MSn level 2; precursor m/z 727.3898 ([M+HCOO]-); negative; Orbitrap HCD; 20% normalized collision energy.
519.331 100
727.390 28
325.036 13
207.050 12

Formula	C36H58O12
Fragments	519.331 C30H47O7-; 207.050 C7H11O7-
Class	Triterpenoids
Np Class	Terpenoids > Triterpenoids
Groups	ester, alcohol, glycoside
Smiles	CC1(C)CCC2(C(=O)OC3OC(CO)C(O)C(O)C3O)CCC3(C)C(=CCC4C5(C)CC(O)C(O)C(C)(CO)C5C(O)CC43C)C2C1O
Name	Combreglucoside
Main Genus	Combretum
